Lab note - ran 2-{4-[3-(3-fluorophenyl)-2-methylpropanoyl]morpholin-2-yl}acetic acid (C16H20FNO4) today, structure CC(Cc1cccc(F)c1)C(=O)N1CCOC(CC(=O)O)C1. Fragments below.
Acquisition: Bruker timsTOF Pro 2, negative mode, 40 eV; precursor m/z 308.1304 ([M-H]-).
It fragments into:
dominant [>30%]: m/z 181.067
intermediate [5-30%]: m/z 109.047 [C7H6F-]	135.062 [C9H8F-]	137.078 [C9H10F-]
minor [<5%]: m/z 95.031 [C6H4F-]	163.057 [C10H8FO-]
CCS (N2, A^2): 172.8
